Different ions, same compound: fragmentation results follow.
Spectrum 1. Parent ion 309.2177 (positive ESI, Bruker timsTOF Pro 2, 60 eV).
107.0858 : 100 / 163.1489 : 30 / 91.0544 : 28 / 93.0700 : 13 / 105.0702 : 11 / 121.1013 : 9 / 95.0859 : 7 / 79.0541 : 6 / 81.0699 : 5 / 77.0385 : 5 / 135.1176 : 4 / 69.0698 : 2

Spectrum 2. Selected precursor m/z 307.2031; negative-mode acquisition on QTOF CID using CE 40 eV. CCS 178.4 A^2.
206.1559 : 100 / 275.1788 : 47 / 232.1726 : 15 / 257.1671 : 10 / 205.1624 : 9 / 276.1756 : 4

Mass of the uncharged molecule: 308.2104 from 309.2177 as [M+H]+; 308.2104 from 307.2031 as [M-H]-.
- Formula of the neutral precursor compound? C17H28N2O3
- For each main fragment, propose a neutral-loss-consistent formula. from the [M+H]+ precursor, 163.1489 C12H19+; 135.1176 C10H15+; 121.1013 C9H13+; 107.0858 C8H11+
- Identify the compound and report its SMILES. COCC(NC(=O)C12CC3CC(C)(CC(C)(C3)C1)C2)C(N)=O
